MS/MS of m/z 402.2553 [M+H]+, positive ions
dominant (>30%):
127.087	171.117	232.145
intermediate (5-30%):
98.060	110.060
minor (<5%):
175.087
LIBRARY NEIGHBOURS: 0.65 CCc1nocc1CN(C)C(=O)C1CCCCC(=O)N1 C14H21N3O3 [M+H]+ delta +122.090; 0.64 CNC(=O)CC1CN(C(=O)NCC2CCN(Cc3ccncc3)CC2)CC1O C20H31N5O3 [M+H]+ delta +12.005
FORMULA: C26H31N3O
PRECURSOR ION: C26H32N3O+
FRAGMENTS: 232.145 C13H18N3O+; 171.117 C13H15+; 127.087 C6H11N2O+; 110.060 C6H8NO+; 98.060 C5H8NO+
RDBE: 13
SMILES: O=C1NCN(c2ccccc2)C12CCN(C1CCC3CCCc4cccc1c43)CC2
INSTRUMENT: Orbitrap ID-X
COLLISION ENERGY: NCE 30%
